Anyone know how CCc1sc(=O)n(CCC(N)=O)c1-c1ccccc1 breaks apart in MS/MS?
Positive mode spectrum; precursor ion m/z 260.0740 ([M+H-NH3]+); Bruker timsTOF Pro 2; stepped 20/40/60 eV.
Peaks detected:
m/z 206.064;100.0, 190.069;39.3, 218.064;37.4, 260.075;11.9, 128.063;11.5, 91.054;11.1, 129.070;10.8, 174.038;10.4, 135.027;7.8, 158.097;7.4, 130.070;7.0, 104.050;6.9, 175.044;6.8, 117.058;6.6, 147.027;6.1, 127.055;4.4, 118.065;4.2, 162.040;4.2, 134.019;3.5
